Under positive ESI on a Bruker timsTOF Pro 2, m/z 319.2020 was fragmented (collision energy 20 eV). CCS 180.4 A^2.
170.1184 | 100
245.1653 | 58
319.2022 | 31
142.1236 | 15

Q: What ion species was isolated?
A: [M+H]+
Q: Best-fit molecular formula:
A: C18H26N2O3
Q: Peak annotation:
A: 245.1653 C15H21N2O+, 170.1184 C9H16NO2+, 142.1236 C8H16NO+
Q: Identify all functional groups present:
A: ester; amide; tertiary amine; benzene ring; pyrrolidine
Q: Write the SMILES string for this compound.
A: CCOC(=O)C1(C)CCCN1CC(=O)Nc1cc(C)cc(C)c1
Q: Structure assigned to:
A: ethyl 1-{[(3,5-dimethylphenyl)carbamoyl]methyl}-2-methylpyrrolidine-2-carboxylate
